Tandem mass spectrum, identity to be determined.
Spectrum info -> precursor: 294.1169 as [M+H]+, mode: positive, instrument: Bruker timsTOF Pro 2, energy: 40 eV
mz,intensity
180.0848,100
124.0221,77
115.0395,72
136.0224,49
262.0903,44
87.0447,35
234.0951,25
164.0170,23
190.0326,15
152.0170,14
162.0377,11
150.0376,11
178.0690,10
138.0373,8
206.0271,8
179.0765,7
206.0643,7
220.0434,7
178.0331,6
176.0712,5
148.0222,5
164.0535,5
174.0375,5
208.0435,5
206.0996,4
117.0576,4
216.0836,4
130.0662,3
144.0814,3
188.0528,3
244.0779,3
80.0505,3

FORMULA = C15H19NO3S
SMILES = C1(C)CSc2ccccc2N(C(=O)CCC(=O)OC)C1
